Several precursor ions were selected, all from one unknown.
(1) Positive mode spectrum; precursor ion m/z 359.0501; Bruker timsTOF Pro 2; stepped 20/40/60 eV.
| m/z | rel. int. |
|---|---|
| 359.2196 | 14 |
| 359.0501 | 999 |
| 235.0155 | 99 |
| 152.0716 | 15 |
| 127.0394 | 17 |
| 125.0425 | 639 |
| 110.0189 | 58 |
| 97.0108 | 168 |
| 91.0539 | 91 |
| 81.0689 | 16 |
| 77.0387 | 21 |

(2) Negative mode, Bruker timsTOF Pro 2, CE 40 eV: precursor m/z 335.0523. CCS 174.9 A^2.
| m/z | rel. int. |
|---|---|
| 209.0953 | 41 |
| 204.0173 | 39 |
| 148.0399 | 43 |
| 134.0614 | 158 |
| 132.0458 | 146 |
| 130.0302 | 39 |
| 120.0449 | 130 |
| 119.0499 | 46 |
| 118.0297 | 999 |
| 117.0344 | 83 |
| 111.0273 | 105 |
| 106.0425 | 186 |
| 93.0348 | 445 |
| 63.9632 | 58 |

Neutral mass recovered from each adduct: 336.0609 from 359.0501 as [M+Na]+; 336.0596 from 335.0523 as [M-H]-.
Q: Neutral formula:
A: C15H16N2O3S2
Q: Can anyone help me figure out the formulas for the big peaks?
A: from the [M+Na]+ precursor, 235.0155 C8H8N2NaO3S+, 125.0425 C7H9S+, 110.0189 C6H6S+, 97.0108 C5H5S+
Q: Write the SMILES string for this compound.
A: CCc1ccsc1CNS(=O)(=O)Cc1noc2ccccc12
